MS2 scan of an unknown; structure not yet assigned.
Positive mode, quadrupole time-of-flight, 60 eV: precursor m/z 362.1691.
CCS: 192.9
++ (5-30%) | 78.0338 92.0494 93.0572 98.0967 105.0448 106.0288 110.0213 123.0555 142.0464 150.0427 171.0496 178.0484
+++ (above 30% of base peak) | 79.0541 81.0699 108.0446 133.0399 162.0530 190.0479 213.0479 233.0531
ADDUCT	[M+H]+
FORMULA	C16H22F3N3O3
SMILES	COC1CCC(NC(=O)NCc2ccc(OCC(F)(F)F)nc2)CC1
NAME	3-(4-methoxycyclohexyl)-1-{[6-(2,2,2-trifluoroethoxy)pyridin-3-yl]methyl}urea
